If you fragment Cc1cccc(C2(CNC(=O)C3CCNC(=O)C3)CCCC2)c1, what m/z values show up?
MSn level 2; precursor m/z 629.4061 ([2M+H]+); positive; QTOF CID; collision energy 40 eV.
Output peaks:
315.2072 100 "C19H27N2O2+"
143.0820 9 "C6H11N2O2+"
126.0546 8 "C6H8NO2+"
190.1589 6 "C13H20N+"
173.1327 4 "C13H17+"
105.0704 4 "C8H9+"
CCS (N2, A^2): 255.7
